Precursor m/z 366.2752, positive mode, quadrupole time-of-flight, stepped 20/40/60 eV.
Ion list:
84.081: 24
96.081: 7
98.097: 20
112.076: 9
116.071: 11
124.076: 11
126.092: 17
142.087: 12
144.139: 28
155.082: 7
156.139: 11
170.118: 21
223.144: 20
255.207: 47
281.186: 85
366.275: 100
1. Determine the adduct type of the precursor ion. [M+H]+
2. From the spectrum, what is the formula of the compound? C20H35N3O3
3. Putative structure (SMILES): CCOCC1CCCN(C(=O)C2CCCN(C(=O)NC3CCCC3)C2)C1
